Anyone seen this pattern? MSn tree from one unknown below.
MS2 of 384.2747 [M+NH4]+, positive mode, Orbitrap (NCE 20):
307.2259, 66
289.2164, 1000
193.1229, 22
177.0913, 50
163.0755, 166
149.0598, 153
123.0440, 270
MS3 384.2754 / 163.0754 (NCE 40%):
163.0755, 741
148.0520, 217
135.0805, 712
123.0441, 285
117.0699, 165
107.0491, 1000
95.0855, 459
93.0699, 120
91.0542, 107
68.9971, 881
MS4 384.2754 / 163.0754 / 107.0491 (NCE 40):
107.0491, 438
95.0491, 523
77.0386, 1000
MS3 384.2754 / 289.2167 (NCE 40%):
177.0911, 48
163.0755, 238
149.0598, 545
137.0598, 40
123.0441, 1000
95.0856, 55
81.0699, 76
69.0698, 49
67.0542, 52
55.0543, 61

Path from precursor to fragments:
C21H38NO5+, minus C11H27NO3 gives C10H11O2+, minus C3H4O gives C7H7O+
C21H38NO5+, minus C2H9NO3 gives C19H29O2+
Formula	C21H34O5
Class	Fatty Acyls / Fatty alcohols
Smiles	CC(=O)OC(CCCCCCCCCC(C)O)Cc1cc(O)cc(O)c1
